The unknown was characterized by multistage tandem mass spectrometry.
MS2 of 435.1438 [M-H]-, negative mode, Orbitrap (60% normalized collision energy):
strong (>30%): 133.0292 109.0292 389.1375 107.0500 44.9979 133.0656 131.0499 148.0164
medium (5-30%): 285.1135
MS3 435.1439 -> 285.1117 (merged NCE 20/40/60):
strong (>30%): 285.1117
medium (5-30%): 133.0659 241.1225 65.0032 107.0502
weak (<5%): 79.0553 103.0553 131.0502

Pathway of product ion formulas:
C25H23O7- -(C8H6O3)-> C17H17O4-
formula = C25H24O7
class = Isoflavans
name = Erysenegalensein J
smiles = CC(C)=CCc1c2c(c(O)c3c1OC1Oc4cc(O)ccc4C1(O)C3=O)C=CC(C)(C)O2
